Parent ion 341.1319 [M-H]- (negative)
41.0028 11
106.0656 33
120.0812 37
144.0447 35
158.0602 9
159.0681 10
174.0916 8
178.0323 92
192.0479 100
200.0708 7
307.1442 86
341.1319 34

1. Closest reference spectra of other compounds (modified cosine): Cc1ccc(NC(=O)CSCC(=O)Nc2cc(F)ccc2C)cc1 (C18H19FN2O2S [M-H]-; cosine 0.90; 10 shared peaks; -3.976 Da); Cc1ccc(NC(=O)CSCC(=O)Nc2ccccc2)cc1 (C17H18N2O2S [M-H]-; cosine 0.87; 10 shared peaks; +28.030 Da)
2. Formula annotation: C19H22N2O2S
3. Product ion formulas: 192.0479 C10H10NOS-; 178.0323 C9H8NOS-; 120.0812 C8H10N-
4. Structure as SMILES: CCc1ccccc1NC(=O)CSCC(=O)Nc1ccc(C)cc1
5. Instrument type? Orbitrap ID-X
6. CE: stepped or merged NCE 20/30/60
